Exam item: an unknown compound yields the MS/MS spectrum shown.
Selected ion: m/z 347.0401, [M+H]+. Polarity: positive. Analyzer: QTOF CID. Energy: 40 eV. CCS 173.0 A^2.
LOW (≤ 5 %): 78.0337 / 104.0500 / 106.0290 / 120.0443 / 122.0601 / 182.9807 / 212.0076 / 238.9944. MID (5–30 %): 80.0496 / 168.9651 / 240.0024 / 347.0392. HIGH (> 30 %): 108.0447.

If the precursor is [M+H]+, then M = 347.0401 - 1.0073 = 346.0328 Da.
Elemental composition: C16H15BrN2O2, +3.3 ppm, RDBE 10.
Sub-formulas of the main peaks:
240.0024 C10H11BrNO+, loss of C6H5NO
168.9651 C7H6Br+, loss of C9H10N2O2
108.0447 C6H6NO+, loss of C10H10BrNO
106.0290 C6H4NO+, loss of C10H12BrNO
80.0496 C5H6N+, loss of C11H10BrNO2
Our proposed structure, O=C(c1cccnc1)N1CCOC(c2ccccc2Br)C1, matches the formula C16H15BrN2O2.
